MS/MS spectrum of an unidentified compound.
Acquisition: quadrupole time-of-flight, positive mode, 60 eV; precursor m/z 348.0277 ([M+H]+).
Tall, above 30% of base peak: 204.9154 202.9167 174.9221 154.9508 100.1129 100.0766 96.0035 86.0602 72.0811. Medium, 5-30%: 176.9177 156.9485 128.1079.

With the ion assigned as [M+H]+, the free molecule has mass 348.0277 - 1.0073 = 347.0204.
Allowing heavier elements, C13H18BrNO3S fits at +3.9 ppm (RDBE 5).
Reading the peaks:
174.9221 C5H4BrS+, loss of C8H15NO3
154.9508 C6H4Br+, loss of C7H15NO3S
100.1129 C6H14N+, loss of C7H5BrO3S
100.0766 C5H10NO+, loss of C8H9BrO2S
96.0035 C5H4S+, loss of C8H15BrNO3
The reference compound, CCCNC(=O)C(C)(C)S(=O)(=O)c1ccc(Br)cc1, has the formula C13H18BrNO3S.
